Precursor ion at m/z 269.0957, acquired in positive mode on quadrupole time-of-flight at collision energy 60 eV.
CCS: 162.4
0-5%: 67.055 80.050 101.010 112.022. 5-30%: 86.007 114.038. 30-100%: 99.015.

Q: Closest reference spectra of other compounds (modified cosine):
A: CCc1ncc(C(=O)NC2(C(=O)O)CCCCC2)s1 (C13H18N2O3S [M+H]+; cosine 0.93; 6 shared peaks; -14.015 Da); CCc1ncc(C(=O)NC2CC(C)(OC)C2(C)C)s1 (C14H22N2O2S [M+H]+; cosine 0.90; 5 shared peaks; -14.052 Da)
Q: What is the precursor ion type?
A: [M+H]+
Q: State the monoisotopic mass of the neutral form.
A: 268.0882
Q: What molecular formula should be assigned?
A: C12H16N2O3S
Q: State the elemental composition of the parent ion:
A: C12H17N2O3S+
Q: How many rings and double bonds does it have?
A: 6
Q: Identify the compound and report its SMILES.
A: n1cc(C(=O)NC2CCC(C(=O)O)C2)sc1CC
